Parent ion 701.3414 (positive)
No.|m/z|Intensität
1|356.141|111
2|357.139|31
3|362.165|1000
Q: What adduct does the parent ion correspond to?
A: [2M+Na]+
Q: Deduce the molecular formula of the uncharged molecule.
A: C17H23F2N3O2
Q: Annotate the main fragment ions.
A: 362.165 C17H23F2N3NaO2+
Q: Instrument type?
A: Bruker timsTOF Pro 2
Q: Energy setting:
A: 20 eV
Q: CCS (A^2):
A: 252.2
